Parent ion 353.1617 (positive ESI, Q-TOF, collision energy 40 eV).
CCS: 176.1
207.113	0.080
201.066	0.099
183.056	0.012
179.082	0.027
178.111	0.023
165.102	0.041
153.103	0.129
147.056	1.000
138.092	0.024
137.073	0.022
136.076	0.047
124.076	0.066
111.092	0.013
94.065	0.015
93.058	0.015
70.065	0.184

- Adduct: [M+H]+
- Formula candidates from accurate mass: C19H20N4O3 (+2.5 ppm), C16H30ClO4P (-7.4 ppm), C17H19F3N4O (+9.4 ppm); 55 CHNOPSFCl formulas within 10 ppm
- Elemental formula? C19H20N4O3
- Peak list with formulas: 153.103 C8H13N2O+; 147.056 C8H7N2O+; 70.065 C4H8N+
- Key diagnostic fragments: 70.065 = pyrrolinium (proline/pyrrolidine immonium)
- Predicted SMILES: Cc1cc(C2CCCN2C(=O)CCn2cnc3ccccc3c2=O)no1
